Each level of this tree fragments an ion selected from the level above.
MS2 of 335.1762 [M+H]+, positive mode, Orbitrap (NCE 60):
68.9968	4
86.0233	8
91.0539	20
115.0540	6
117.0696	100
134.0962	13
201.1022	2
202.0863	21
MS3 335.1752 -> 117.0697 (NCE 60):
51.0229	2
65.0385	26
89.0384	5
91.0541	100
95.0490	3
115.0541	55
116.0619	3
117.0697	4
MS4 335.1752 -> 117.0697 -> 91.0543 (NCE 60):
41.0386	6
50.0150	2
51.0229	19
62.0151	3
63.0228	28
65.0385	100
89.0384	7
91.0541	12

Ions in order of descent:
C21H23N2O2+ -(C12H14N2O2)-> C9H9+ -(C2H2)-> C7H7+
Top-ranked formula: C21H22N2O2. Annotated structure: c1ccc(CC2COC(CC3=NC(Cc4ccccc4)CO3)=N2)cc1.
